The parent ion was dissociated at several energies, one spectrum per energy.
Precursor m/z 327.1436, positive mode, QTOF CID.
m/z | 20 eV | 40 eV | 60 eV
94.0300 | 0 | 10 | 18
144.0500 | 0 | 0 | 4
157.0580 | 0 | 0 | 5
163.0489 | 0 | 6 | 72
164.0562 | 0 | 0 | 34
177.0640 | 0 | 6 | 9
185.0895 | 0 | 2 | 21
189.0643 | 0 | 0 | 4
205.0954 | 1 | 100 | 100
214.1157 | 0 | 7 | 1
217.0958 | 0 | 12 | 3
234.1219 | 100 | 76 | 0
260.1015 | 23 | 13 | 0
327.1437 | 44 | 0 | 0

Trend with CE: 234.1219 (C10H15F3N3+) dominant early, 205.0954 (C9H12F3N2+) dominant late.
Note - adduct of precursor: [M+H]+. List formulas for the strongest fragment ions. 260.1015 C11H13F3N3O+, 234.1219 C10H15F3N3+, 217.0958 C10H12F3N2+, 205.0954 C9H12F3N2+, 164.0562 C6H7F3N2+, 163.0489 C6H6F3N2+, 94.0300 C5H4NO+. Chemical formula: C15H17F3N4O. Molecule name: 3-[1-methyl-4-(trifluoromethyl)-1H-imidazol-2-yl]-1-(1H-pyrrole-2-carbonyl)piperidine. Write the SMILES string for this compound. Cn1cc(C(F)(F)F)nc1C1CCCN(C(=O)c2ccc[nH]2)C1.
